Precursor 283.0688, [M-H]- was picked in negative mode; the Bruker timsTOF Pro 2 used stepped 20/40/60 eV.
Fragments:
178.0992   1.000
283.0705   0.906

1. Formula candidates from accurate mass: C11H16N4OS2 (-1.7 ppm), C10H20O5S2 (+3.0 ppm), C11H8N8O2 (-3.3 ppm); 44 CHNOPSFCl formulas within 10 ppm
2. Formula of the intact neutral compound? C11H16N4OS2
3. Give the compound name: N-[3-(methylsulfanyl)-1,2,4-thiadiazol-5-yl]-octahydrocyclopenta[b]pyrrole-1-carboxamide
4. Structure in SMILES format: CSc1nsc(NC(=O)N2CCC3CCCC32)n1
